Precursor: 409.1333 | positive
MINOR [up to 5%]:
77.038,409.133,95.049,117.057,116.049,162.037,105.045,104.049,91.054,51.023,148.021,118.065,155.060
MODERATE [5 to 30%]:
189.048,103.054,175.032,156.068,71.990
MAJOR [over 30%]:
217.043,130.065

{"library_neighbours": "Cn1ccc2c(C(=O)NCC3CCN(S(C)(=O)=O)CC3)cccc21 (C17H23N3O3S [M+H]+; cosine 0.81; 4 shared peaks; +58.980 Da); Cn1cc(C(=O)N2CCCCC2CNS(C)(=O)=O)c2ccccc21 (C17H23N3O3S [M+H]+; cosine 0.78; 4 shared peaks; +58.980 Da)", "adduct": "[M+H]+", "candidate_formulas": "C21H20N4O3S (+1.0 ppm), C12H21ClN8O6 (-3.0 ppm), C16H21ClN8OS (+3.1 ppm), C10H21Cl2F3N10 (-4.8 ppm); 97 CHNOPSFCl formulas within 5 ppm", "formula": "C21H20N4O3S", "fragments": "217.043 C11H9N2OS+; 189.048 C10H9N2S+; 175.032 C9H7N2S+; 103.054 C8H7+; 95.049 C6H7O+; 77.038 C6H5+", "diagnostic_ions": "77.038 = phenyl", "groups": "methoxy; thioether; benzene ring; imidazole", "smiles": "CCOc1ccc(-c2noc(CSc3nccn3-c3ccccc3)n2)cc1OC", "instrument": "Orbitrap ID-X, MSn scans merged into one pseudo-MS2", "collision_energy": "merged NCE 20/30/40/60"}
